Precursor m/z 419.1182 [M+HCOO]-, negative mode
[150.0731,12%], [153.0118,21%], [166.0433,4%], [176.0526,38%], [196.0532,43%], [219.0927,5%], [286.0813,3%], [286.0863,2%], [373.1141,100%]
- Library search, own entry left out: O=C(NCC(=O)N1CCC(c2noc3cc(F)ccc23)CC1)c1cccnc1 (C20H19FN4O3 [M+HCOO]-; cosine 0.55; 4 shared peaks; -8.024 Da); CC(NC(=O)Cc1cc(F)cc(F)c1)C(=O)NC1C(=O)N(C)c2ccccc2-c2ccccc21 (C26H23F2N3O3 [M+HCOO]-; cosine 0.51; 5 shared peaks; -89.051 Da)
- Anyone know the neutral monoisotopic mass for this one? 374.1197
- Formula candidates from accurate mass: C20H20ClFN2O2 (+0.7 ppm), C10H20F2N6O5S (+4.3 ppm), C12H20F6O6 (+9.6 ppm); 119 CHNOPSFCl formulas within 10 ppm
- Provide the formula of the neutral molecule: C20H20ClFN2O2
- Neutral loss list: CH2O2 (formic acid from the adduct) to 373.1141
- Number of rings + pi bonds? 11
- In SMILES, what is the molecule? O=C(NC1CC1c1cccc(F)c1)N1CCOC(c2ccc(Cl)cc2)C1
- What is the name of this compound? 2-(4-chlorophenyl)-N-[2-(3-fluorophenyl)cyclopropyl]morpholine-4-carboxamide
- Instrument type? Bruker timsTOF Pro 2
- CE: 20 eV
- CCS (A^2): 203.8
